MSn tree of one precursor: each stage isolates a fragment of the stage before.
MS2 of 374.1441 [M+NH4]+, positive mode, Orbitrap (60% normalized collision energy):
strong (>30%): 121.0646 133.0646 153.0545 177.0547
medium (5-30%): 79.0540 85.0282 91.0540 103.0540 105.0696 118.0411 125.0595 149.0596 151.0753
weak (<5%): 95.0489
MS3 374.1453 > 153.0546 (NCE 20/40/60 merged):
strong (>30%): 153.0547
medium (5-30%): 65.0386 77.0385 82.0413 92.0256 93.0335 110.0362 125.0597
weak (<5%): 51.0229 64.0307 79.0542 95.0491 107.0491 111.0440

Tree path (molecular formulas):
C16H24NO9+ -(C8H15NO6)-> C8H9O3+
Identify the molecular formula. C16H20O9. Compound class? Carbohydrates and carbohydrate conjugates. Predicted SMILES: COc1ccc(C=CC(=O)O)c(OC2OC(CO)C(O)C(O)C2O)c1.
